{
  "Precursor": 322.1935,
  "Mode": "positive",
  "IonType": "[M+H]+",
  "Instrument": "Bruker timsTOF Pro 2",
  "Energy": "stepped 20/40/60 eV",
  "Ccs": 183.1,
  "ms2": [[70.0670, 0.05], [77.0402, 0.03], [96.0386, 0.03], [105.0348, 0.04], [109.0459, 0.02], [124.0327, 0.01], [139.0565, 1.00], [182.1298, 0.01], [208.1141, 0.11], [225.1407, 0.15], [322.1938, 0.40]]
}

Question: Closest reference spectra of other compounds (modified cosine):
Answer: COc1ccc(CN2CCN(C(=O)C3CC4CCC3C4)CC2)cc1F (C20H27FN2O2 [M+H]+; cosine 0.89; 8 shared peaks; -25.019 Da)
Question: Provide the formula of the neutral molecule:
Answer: C17H24FN3O2
Question: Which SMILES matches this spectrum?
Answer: c1cc(CN2CCN(C(=O)C3CCCN3)CC2)cc(F)c1OC
